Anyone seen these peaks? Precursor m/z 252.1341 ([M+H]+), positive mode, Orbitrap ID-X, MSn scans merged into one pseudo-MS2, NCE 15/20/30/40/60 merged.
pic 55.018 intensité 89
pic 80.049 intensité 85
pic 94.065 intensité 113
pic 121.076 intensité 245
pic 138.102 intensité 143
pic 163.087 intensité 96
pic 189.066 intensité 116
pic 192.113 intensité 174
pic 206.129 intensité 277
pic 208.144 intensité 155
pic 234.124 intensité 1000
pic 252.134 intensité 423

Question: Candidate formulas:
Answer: C10H19F2N3S (+0.2 ppm), C12H17N3O3 (-0.7 ppm), C7H18ClN7O (+2.7 ppm)
Question: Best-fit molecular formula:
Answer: C12H17N3O3
Question: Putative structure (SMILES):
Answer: OC(=O)C1CCC(=O)N(CC)C1c1cnn(C)c1
Question: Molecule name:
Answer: 1-ethyl-2-(1-methyl-1H-pyrazol-4-yl)-6-oxopiperidine-3-carboxylic acid
